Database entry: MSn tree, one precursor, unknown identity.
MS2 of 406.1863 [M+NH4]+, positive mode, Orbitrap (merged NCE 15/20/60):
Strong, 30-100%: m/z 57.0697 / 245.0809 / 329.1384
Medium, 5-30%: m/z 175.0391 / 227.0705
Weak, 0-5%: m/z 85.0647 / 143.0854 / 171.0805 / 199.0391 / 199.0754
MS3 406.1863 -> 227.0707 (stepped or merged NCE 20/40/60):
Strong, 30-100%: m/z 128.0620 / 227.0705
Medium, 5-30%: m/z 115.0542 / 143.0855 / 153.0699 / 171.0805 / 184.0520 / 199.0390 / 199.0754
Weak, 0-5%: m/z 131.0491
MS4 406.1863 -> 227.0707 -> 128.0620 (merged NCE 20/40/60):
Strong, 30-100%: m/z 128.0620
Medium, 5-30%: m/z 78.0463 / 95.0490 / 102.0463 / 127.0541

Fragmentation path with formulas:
C21H28NO7+ -(C7H17NO4)-> C14H11O3+
formula	C21H24O7
class	Phenylpropanoids and polyketides > Coumarins and derivatives > Pyranocoumarins
name	Visnadine
smiles	CCC(C)C(=O)OC1C(OC(C)=O)c2c(ccc3ccc(=O)oc23)OC1(C)C
